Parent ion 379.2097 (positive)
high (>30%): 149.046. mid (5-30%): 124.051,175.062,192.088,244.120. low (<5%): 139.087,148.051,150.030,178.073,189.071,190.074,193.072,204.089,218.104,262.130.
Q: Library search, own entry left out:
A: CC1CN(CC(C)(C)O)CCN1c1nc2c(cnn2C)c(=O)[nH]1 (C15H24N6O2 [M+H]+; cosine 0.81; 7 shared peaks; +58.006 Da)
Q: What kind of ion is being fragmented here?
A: [M+H]+
Q: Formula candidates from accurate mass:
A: C17H26N6O4 (+2.3 ppm), C17H34N2O3S2 (+3.5 ppm), C20H30F4S (+5.3 ppm); 53 CHNOPSFCl formulas within 10 ppm
Q: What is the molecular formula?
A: C17H26N6O4
Q: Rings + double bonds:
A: 8
Q: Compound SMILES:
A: CC(C)OCC(=O)NCC1(C)CN(c2nc3c(cnn3C)c(=O)[nH]2)CCO1
Q: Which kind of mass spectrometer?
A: Bruker timsTOF Pro 2
Q: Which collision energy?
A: 60 eV
Q: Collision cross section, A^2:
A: 195.5
